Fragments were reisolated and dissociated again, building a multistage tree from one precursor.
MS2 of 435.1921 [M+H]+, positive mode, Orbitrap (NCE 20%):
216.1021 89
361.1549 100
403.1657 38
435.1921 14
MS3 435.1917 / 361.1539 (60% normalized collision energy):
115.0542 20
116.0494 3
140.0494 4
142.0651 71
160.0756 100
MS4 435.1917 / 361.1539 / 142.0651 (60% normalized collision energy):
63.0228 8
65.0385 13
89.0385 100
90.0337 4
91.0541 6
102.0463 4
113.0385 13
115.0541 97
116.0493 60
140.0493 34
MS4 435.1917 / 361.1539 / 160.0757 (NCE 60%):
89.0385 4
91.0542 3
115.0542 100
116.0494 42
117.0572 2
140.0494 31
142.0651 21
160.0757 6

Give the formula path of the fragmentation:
C25H27N2O5+, minus C3H6O2 gives C22H21N2O3+, minus C12H13NO3 gives C10H8N+
C25H27N2O5+, minus C3H6O2 gives C22H21N2O3+, minus C12H11NO2 gives C10H10NO+
Q: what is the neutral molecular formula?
C25H26N2O5
Proposed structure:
COC(=O)CC1c2cc(OC)c(OC)cc2CCN1C(=O)c1cc(C)c2ccccc2n1
